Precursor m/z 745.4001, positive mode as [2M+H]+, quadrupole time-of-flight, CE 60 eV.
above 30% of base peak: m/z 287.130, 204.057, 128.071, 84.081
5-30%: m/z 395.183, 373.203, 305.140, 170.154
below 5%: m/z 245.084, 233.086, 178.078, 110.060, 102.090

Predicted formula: C20H25FN4O2
Informative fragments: 84.081 = tetrahydropyridinium (piperidine type)
Which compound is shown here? 4-(cyclopentyloxy)-N-[1-(2-fluorophenyl)-1H-pyrazol-4-yl]piperidine-1-carboxamide
Translate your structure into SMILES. C1CC(OC2CCCC2)CCN1C(=O)Nc1cnn(-c2ccccc2F)c1
